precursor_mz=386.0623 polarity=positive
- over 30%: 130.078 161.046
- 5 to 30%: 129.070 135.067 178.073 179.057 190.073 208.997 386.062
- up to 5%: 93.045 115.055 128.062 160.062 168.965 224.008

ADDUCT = [M+H]+
FORMULA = C17H16BrN5O
RDBE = 12
SMILES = Cc1cnc2nc(C(=O)N3CCC(c4cccc(Br)c4)C3)nn2c1
INSTRUMENT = Bruker timsTOF Pro 2
COLLISION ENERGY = 40 eV
CCS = 186.3
